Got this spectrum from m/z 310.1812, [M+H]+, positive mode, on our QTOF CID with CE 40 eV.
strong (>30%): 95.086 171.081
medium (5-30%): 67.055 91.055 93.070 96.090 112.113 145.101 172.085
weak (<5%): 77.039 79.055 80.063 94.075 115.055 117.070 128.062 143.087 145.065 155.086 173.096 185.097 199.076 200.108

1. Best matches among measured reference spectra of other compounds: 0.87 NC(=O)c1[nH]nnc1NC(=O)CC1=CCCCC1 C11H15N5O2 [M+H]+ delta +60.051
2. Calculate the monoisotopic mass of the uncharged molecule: 309.1729
3. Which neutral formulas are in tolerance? C20H23NO2 (+3.4 ppm), C14H25F2NO4 (-4.0 ppm), C15H24ClN5 (+6.1 ppm); 20 CHNOPSFCl formulas within 10 ppm
4. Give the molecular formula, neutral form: C20H23NO2
5. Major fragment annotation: 171.081 C12H11O+, 145.101 C11H13+, 112.113 C7H14N+, 95.086 C7H11+, 93.070 C7H9+, 91.055 C7H7+, 77.039 C6H5+, 67.055 C5H7+
6. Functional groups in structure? amide, benzene ring, furan
7. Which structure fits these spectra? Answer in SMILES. O=C(Cc1coc2cc3c(cc12)CCC3)NC(C1CC1)C1CC1
